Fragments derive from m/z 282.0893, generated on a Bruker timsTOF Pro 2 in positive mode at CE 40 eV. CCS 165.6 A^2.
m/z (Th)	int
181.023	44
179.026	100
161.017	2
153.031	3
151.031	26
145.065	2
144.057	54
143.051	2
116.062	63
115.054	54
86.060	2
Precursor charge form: [M+H]+. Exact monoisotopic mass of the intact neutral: 281.0819. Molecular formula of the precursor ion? C14H17ClNO3+. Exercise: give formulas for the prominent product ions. 179.026 C10H8ClO+; 116.062 C9H8+; 115.054 C9H7+. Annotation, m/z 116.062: C9H8+. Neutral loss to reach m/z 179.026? C4H9NO2. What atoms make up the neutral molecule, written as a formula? C14H16ClNO3. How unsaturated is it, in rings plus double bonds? 7. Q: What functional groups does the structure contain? amide, alcohol, benzene ring, furan, aryl chloride. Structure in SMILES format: CC(NC(=O)C(C)(C)O)c1cc2cc(Cl)ccc2o1.
